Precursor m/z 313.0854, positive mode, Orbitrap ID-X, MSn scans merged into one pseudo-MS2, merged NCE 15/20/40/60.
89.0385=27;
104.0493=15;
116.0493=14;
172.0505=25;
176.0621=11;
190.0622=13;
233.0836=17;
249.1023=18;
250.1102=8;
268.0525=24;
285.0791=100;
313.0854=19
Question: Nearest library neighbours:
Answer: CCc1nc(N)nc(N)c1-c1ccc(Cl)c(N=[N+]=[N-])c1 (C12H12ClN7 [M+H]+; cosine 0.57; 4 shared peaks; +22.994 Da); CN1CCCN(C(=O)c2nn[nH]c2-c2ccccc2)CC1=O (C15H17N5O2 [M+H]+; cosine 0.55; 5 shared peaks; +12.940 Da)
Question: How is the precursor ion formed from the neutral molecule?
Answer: [M+H]+
Question: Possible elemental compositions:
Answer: C8H15Cl2FN8 (+0.2 ppm), C16H13ClN4O (+1.1 ppm), C10H14F2N2O7 (+3.9 ppm); 34 CHNOPSFCl formulas within 5 ppm
Question: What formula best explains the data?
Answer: C16H13ClN4O
Question: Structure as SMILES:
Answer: Cc1ccc(NC(=O)c2n[nH]nc2-c2ccccc2)cc1Cl
